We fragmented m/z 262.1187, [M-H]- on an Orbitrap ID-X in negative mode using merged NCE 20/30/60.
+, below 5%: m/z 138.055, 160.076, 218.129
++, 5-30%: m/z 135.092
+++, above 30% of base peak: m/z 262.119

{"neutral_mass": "263.1270", "candidate_formulas": "C8H17F4N3O2 (+1.1 ppm), C11H19F2N3S (-3.0 ppm), C13H17N3O3 (-3.9 ppm); 6 CHNOPSFCl formulas within 5 ppm", "formula": "C13H17N3O3", "fragments": "218.129 C12H16N3O-, 138.055 C7H8NO2-, 135.092 C8H11N2-", "neutral_losses": "CO2 (carbon dioxide) to 218.129", "groups": "carboxylic acid; lactam; pyrazole", "smiles": "Cc1c(C2C(C(=O)O)CC(=O)N2C2CC2)cnn1C"}
